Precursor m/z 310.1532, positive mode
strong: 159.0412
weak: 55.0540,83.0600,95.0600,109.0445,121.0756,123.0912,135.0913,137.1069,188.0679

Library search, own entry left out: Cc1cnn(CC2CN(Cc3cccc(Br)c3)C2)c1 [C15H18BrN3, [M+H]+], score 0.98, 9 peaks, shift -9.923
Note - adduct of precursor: [M+H]+
Give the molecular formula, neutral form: C16H18F3N3
Which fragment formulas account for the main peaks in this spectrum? 159.0412 C8H6F3+; 121.0756 C7H9N2+; 95.0600 C5H7N2+
What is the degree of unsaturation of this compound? 8
Best-matching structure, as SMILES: FC(F)(F)c1ccc(CN2CC(Cn3cc(C)cn3)C2)cc1
Which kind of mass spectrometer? Orbitrap ID-X
CE: NCE 60
